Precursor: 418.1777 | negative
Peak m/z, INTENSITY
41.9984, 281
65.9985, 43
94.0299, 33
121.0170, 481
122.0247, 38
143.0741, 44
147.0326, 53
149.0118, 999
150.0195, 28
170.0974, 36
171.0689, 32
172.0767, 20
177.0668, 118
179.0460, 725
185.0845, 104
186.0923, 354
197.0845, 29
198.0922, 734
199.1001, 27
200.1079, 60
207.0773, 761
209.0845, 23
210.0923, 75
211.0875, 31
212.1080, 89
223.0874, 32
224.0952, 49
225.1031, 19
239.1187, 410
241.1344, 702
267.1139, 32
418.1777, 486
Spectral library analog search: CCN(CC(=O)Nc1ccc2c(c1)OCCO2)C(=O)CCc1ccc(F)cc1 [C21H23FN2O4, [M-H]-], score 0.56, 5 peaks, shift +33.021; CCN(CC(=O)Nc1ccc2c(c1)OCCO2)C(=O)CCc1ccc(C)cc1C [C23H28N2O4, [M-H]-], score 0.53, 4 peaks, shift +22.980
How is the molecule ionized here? [M-H]-
What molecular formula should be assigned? C24H25N3O4
Which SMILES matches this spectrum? Cc1cc(C)c2[nH]c3c(c(=O)c2c1)CN(CC(=O)Nc1ccc2c(c1)OCCO2)CC3
Instrument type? Orbitrap ID-X, MSn scans merged into one pseudo-MS2
Energy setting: merged NCE 20/40/45/60
